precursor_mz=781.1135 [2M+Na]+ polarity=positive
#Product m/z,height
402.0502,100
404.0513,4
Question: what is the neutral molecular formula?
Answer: C17H12F3N3O2S
Question: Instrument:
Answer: Bruker timsTOF Pro 2
Question: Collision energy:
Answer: 20/40/60 eV combined
